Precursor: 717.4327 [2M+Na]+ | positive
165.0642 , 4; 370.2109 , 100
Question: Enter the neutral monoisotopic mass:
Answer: 347.2209
Question: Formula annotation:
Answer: C19H29N3O3
Question: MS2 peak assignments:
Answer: 370.2109 C19H29N3NaO3+, 165.0642 C6H10N2NaO2+
Question: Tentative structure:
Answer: Cc1ccc(C)c(OC2CCN(C(=O)NC(C)C(=O)N(C)C)CC2)c1
Question: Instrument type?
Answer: Bruker timsTOF Pro 2
Question: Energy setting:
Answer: 40 eV
Question: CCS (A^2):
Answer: 275.9
